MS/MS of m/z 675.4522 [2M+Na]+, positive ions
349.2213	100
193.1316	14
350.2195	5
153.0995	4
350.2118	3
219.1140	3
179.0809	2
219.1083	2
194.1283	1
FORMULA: C16H30N4O3
FRAGMENTS: 349.2213 C16H30N4NaO3+, 193.1316 C9H18N2NaO+, 153.0995 C6H14N2NaO+
SMILES: CC(C)NC(=O)CCNC(=O)NCCC(=O)N1CCCCCC1
INSTRUMENT: Bruker timsTOF Pro 2
COLLISION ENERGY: 60 eV
CCS: 268.3
